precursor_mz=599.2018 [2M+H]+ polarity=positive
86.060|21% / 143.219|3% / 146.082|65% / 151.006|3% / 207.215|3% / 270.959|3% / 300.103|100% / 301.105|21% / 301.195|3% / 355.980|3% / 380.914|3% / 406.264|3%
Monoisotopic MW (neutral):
299.0969
Determine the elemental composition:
C14H15F2NO4
Annotate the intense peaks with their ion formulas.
146.082 C6H12NO3+, 86.060 C4H8NO+
Structure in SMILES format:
O=C(O)CC1COCCN1C(=O)Cc1ccc(F)c(F)c1
MS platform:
Bruker timsTOF Pro 2
Which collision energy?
stepped 20/40/60 eV
Collision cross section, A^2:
216.6
